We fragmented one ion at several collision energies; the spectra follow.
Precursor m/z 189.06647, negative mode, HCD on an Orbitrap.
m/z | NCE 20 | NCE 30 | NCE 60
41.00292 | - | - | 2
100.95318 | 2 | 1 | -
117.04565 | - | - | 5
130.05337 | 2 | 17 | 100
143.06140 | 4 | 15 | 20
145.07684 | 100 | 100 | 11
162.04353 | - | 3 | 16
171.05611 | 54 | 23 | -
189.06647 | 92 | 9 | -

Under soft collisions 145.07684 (C9H9N2-) leads; under hard collisions 130.05337 (C8H6N2-) leads.
1. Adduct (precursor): [M-H]-
2. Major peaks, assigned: 171.05611 C10H7N2O-; 145.07684 C9H9N2-; 143.06140 C9H7N2-; 130.05337 C8H6N2-
3. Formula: C10H10N2O2
4. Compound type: Benzimidazoles
5. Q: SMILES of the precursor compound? O=C(O)CCc1nc2ccccc2[nH]1
6. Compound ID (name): Procodazole
